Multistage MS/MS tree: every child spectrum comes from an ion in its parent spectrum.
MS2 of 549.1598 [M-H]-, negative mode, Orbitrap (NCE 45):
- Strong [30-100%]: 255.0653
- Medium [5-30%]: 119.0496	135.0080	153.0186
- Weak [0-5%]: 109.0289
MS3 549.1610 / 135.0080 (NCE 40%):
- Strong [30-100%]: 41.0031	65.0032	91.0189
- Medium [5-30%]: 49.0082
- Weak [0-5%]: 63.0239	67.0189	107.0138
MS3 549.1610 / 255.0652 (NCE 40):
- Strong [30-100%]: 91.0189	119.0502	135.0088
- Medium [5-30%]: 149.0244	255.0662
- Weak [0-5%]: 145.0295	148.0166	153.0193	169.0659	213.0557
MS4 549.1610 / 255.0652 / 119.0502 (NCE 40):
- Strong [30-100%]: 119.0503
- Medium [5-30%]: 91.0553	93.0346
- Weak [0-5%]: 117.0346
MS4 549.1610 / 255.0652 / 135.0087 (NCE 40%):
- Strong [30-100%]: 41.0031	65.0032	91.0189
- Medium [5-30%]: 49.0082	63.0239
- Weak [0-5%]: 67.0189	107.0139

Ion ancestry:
C26H29O13-, minus C19H26O10 gives C7H3O3-
C26H29O13-, minus C11H18O9 gives C15H11O4-, minus C7H4O3 gives C8H7O-
C26H29O13-, minus C11H18O9 gives C15H11O4-, minus C8H8O gives C7H3O3-
Question: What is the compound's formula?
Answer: C26H30O13
Question: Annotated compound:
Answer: Licraside
Question: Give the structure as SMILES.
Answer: c1cc(C(=O)C=Cc2ccc(O)cc2)c(O)cc1OC1OC(CO)C(O)C(O)C1OC1OCC(O)(CO)C1O
Question: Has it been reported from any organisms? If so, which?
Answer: Glycyrrhiza uralensis, Glycyrrhiza inflata, Glycyrrhiza glabra, Glycyrrhiza aspera
